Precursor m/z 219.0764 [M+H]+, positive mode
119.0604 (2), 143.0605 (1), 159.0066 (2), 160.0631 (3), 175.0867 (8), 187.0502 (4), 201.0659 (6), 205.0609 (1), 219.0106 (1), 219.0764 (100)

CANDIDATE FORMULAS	C11H10N2O3 (-0.1 ppm), C8H14ClF3O (+2.7 ppm), C7H14F3O2P (+3.5 ppm), C6H11ClN6O (+3.8 ppm), C6H13F3N2OS (-4.3 ppm); 6 CHNOPSFCl formulas within 5 ppm
FORMULA	C11H10N2O3
PRECURSOR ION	C11H11N2O3+
FRAGMENTS	201.0659 C11H9N2O2+, 187.0502 C10H7N2O2+, 175.0867 C10H11N2O+, 160.0631 C9H8N2O+
NAME	5-Methoxy-1-phenyl-1H-pyrazole-4-carboxylic acid
SMILES	COc1c(C(=O)O)cnn1-c1ccccc1
INSTRUMENT	Orbitrap ID-X
COLLISION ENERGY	20% (normalized)
